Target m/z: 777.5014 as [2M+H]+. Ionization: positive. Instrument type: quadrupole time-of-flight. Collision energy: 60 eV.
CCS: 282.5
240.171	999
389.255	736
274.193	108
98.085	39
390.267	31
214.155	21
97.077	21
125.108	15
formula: C21H32N4O3
precursor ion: C42H65N8O6+
fragments: 389.255 C21H33N4O3+, 274.193 C16H24N3O+, 240.171 C12H22N3O2+
smiles: Cc1ccc(C)c(NC(=O)C(C)N2CCN(CC(=O)N3CCOCC3)CC2)c1
